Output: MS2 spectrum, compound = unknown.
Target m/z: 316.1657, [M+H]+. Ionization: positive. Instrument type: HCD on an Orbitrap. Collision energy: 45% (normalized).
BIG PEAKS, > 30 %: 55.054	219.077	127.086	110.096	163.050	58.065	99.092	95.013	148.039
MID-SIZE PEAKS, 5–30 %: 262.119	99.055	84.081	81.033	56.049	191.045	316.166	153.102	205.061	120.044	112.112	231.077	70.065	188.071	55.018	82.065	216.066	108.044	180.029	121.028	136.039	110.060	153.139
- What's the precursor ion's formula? C17H22N3O3+
- Determine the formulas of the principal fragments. 219.077 C11H11N2O3+, 163.050 C8H7N2O2+, 148.039 C8H6NO2+, 127.086 C6H11N2O+, 110.096 C7H12N+, 99.092 C5H11N2+, 58.065 C3H8N+, 55.054 C4H7+
- Assignment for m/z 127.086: C6H11N2O+
- If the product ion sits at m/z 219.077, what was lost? C6H11N
- Formula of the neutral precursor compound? C17H21N3O3
- What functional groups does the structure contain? amide, tertiary amine, furan
- Can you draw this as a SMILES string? O=C(c1cc(-c2ccco2)on1)N1CCCN(C2CCC2)CC1
